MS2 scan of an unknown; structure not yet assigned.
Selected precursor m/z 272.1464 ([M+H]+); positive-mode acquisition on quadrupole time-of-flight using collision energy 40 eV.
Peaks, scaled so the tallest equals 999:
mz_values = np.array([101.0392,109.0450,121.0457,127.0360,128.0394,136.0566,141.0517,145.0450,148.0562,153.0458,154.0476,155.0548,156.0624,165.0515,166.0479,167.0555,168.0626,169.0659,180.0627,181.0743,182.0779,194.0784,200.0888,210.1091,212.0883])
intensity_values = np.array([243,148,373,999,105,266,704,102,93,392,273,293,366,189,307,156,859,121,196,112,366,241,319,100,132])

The [M+H]+ assignment implies a neutral mass of 272.1464 - 1.0073 = 271.1391 Da.
Neutral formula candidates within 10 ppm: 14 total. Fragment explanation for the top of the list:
C14H19F2NO2 +2.7 ppm, 70%
C8H21N3O7 +4.3 ppm, 65%
C7H16F3N7O +8.4 ppm, 54%
C9H22FN3O3S +9.3 ppm, 40%
Annotation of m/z 109.0450 as C7H6F+ requires C14H19F2NO2; C8H21N3O7 cannot supply it.
The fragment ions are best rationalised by C14H19F2NO2 (delta +2.7 ppm, RDBE 5).
Formulas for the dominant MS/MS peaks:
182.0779 C10H10F2N+, loss of C4H10O2
168.0626 C9H8F2N+, loss of C5H12O2
156.0624 C8H8F2N+, loss of C6H12O2
141.0517 C8H7F2+, loss of C6H13NO2
127.0360 C7H5F2+, loss of C7H15NO2
Bond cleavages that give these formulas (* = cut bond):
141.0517 *CC(*)c1ccc(F)cc1F
127.0360 *C(*)c1ccc(F)cc1F
Solution: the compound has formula C14H19F2NO2 and SMILES CCC(O)CN1CCOC(c2ccc(F)cc2F)C1.
